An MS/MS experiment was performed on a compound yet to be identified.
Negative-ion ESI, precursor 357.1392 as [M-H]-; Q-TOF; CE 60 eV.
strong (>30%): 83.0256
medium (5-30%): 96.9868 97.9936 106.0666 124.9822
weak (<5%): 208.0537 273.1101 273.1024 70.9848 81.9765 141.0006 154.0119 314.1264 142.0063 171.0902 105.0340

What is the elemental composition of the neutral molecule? C18H22N4O2S. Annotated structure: C1(N(C)c2ccccc2)CCN(C(=O)c2csc(NC(C)=O)n2)CC1. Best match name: N-(4-{4-[methyl(phenyl)amino]piperidine-1-carbonyl}-1,3-thiazol-2-yl)acetamide.
